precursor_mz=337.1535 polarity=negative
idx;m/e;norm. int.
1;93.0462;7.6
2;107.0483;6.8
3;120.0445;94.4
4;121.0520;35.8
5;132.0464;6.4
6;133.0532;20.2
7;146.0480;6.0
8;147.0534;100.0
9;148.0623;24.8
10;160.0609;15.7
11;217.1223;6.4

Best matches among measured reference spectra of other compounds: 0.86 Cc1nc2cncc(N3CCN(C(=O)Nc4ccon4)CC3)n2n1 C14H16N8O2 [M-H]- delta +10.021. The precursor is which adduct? [M-H]-. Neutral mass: 338.1604. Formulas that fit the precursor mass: C16H18N8O (+1.2 ppm), C17H32Cl2S (+1.8 ppm), C15H23ClN6O (-4.2 ppm), C14H28FN2O2PS (+4.3 ppm); 44 CHNOPSFCl formulas within 10 ppm. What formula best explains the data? C16H18N8O. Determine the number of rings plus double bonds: 12. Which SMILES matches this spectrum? Cc1nc2cncc(N3CCN(C(=O)Nc4ccncc4)CC3)n2n1. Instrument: Bruker timsTOF Pro 2. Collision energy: 60 eV. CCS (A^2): 188.6.
